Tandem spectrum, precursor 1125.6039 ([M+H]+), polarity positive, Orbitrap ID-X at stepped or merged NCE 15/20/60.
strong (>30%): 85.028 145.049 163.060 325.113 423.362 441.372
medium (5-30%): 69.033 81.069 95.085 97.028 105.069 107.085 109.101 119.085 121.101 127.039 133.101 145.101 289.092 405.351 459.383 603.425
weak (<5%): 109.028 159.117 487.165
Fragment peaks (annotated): 603.425 C36H59O7+; 487.165 C18H31O15+; 163.060 C6H11O5+; 145.049 C6H9O4+; 127.039 C6H7O3+; 97.028 C5H5O2+; 85.028 C4H5O2+; 69.033 C4H5O+
Identify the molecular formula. C54H92O24
Biosynthetic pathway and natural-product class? Terpenoids / Triterpenoids
Deduced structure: OCC1OC(OC2C(OC(CCC(C)C3CCC4(C)C5CC=C6C(CCC(OC7OC(CO)C(O)C(O)C7O)C6(C)C)C5(C)C(O)CC34C)C(C)(C)O)OC(COC3OC(CO)C(O)C(O)C3O)C(O)C2O)C(O)C(O)C1O
Q: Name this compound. Siamenoside I
